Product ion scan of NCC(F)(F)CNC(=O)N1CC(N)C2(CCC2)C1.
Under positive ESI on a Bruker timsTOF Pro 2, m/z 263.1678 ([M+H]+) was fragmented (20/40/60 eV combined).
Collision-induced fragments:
- 77.039,7 C6H5+
- 79.055,4 C6H7+
- 81.070,11 C6H9+
- 85.040,11 C3H5N2O+
- 91.055,7 C7H7+
- 93.070,8 C7H9+
- 110.097,31 C7H12N+
- 127.124,100 C7H15N2+
- 153.103,4 C8H13N2O+
- 263.169,2 C11H21F2N4O+
